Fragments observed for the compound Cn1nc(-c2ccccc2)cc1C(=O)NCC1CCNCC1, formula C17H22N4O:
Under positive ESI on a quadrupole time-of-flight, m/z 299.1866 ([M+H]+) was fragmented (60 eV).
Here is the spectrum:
mass:
77.040 89.040 98.097 116.050 142.053 157.077 159.092 185.072
height:
11 26 19 100 17 16 3 26
label:
[C6H5+] - [C6H12N+] - [C9H6N2+] [C10H9N2+] [C10H11N2+] [C11H9N2O+]
